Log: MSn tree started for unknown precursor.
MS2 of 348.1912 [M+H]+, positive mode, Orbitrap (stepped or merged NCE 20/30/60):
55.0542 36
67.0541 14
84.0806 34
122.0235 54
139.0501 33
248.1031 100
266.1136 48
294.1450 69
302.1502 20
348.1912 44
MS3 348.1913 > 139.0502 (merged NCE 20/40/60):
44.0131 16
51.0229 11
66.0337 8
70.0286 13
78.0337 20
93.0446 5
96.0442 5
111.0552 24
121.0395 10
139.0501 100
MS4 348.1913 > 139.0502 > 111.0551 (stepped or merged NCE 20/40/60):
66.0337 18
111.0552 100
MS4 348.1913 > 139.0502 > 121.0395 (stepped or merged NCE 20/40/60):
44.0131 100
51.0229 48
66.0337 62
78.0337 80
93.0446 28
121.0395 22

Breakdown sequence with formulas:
C18H26N3O4+ -(C12H19NO2)-> C6H7N2O2+ -(CO)-> C5H7N2O+
C18H26N3O4+ -(C12H19NO2)-> C6H7N2O2+ -(H2O)-> C6H5N2O+
Composition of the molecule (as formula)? C18H25N3O4
Structure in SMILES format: CCOC(=O)N1CCC(NC(=O)c2ccnc(OCC3CC3)c2)CC1
